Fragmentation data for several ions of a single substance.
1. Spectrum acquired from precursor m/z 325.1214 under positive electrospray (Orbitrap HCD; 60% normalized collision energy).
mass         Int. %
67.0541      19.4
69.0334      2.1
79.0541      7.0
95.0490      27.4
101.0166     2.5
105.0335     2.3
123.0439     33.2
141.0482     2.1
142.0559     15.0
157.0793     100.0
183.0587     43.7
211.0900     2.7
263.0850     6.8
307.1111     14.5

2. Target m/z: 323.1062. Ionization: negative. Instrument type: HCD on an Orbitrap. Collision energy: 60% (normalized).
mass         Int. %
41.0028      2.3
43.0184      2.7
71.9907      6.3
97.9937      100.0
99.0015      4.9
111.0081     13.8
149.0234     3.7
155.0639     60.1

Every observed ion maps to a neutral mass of 324.1141 from 325.1214 as [M+H]+; 324.1135 from 323.1062 as [M-H]-.
{"formula": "C15H20N2O4S", "fragments": "from the [M+H]+ precursor, 183.0587 C8H11N2OS+, 157.0793 C7H13N2S+, 123.0439 C7H7O2+, 95.0490 C6H7O+, 67.0541 C5H7+", "smiles": "CC(C)(C)c1csc(NC(=O)C2C3CCC(O3)C2C(=O)O)n1"}
